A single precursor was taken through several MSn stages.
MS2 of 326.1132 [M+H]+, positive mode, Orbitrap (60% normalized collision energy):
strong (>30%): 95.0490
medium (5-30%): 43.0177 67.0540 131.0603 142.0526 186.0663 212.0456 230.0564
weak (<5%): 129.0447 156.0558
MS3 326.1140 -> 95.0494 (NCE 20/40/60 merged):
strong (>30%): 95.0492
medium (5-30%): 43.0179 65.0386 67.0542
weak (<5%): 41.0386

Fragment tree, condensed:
C17H16N3O4+ -(C11H9N3O3)-> C6H7O+
Question: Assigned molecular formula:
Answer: C17H15N3O4
Question: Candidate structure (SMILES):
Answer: c1(C)ccc(CC(=O)Nc2cccc(-n3ccc(C(=O)O)n3)c2)o1
